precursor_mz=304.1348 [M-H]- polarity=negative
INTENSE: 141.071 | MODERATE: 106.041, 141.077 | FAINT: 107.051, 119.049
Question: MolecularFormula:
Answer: C20H19NO2
Question: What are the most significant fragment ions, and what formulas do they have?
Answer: 141.071 C11H9-; 107.051 C7H7O-; 106.041 C7H6O-
Question: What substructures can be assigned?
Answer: amide, phenol, benzene ring
Question: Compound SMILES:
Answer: O=C(Cc1cccc2ccccc12)NCCc1ccc(O)cc1
Question: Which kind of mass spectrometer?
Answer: Bruker timsTOF Pro 2
Question: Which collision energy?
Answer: 60 eV
Question: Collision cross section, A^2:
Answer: 172.2
